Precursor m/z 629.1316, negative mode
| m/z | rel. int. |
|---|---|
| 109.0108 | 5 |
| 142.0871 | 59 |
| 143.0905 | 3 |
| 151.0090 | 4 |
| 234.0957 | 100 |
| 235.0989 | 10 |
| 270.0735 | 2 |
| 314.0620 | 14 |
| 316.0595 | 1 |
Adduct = [2M-H]-
Neutral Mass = 315.0696
Formula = C14H18ClNO3S
Fragments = 314.0620 C14H17ClNO3S-; 234.0957 C13H16NOS-; 142.0871 C7H12NO2-; 109.0108 C6H5S-
Rdbe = 6
Smiles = CC1C(C(=O)O)CCCN1C(=O)CCc1cc(Cl)cs1
Instrument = Bruker timsTOF Pro 2
Collision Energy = 60 eV
Ccs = 242.9
